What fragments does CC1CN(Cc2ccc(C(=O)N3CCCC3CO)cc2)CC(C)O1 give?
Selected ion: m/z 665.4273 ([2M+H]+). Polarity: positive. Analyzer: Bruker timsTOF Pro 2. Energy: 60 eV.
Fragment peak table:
ABUNDANT (>30%): 218.1184, 333.2175. LESS ABUNDANT (5-30%): 172.1133 [C12H14N+], 200.1067, 91.0551 [C7H7+], 232.1327, 190.1227, 187.1018 [C12H13NO+], 148.0755. LOW ABUNDANCE (<5%): 119.0508 [C8H7O+], 84.0797, 118.0481.
Ion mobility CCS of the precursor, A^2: 264.0
